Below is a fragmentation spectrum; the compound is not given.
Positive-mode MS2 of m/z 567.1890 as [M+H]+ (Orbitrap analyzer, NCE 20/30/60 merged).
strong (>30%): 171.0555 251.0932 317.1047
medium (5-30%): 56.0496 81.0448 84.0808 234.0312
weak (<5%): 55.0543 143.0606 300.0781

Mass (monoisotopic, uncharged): 566.1824
Calculated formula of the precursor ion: C27H26F3N8OS+
Q: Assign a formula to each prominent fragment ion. 317.1047 C13H16F3N4S+; 251.0932 C14H11N4O+; 234.0312 C8H7F3N3S+; 171.0555 C10H7N2O+; 84.0808 C5H10N+
Note: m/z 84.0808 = C5H10N+
How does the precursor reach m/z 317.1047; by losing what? C14H10N4O
Diagnostic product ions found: 84.0808 = tetrahydropyridinium (piperidine type)
Top-ranked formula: C27H25F3N8OS
How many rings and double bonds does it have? 18
Structural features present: phenol, tertiary amine, aniline nitrogen, nitrile, benzene ring, indole, piperidine
In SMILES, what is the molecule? N#Cc1cc2cc(CN3CCC(Nc4ncnc5sc(CC(F)(F)F)cc45)CC3)c(O)cc2n1Cc1cn[nH]c1
